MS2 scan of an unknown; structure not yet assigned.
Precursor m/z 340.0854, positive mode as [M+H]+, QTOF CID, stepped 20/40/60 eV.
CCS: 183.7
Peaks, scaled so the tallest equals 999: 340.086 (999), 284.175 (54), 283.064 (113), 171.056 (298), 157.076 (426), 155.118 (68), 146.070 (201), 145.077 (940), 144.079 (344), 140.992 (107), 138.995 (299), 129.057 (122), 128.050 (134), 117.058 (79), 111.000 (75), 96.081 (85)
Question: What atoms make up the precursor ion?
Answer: C18H15ClN3O2+
Question: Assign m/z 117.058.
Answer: C8H7N+
Question: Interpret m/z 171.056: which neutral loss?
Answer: C8H8ClNO
Question: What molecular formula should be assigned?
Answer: C18H14ClN3O2
Question: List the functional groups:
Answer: amide, benzene ring, pyridine, aryl chloride
Question: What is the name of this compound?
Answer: 2-[(2-chlorophenyl)formamido]-N-(quinolin-6-yl)acetamide
Question: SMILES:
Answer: N(CC(=O)Nc1ccc2ncccc2c1)C(=O)c1ccccc1Cl
